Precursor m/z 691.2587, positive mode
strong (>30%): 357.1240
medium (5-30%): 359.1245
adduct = [2M+Na]+
neutral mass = 334.1351
formula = C17H22N2O3S
precursor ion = C34H44N4NaO6S2+
instrument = Bruker timsTOF Pro 2
collision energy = stepped 20/40/60 eV
ccs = 260.8
